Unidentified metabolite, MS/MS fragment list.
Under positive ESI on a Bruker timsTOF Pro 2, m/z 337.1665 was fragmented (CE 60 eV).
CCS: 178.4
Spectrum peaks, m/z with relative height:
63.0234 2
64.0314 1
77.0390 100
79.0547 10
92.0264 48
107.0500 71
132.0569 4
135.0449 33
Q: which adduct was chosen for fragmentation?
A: [M+H]+
Q: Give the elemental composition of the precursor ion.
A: C19H21N4O2+
Q: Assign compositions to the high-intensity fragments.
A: 135.0449 C8H7O2+, 132.0569 C7H6N3+, 107.0500 C7H7O+, 79.0547 C6H7+, 77.0390 C6H5+
Q: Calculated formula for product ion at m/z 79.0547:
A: C6H7+
Q: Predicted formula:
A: C19H20N4O2
Q: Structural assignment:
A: COc1cccc(C(=O)N2CCCN(c3ccc(C#N)nc3)CC2)c1
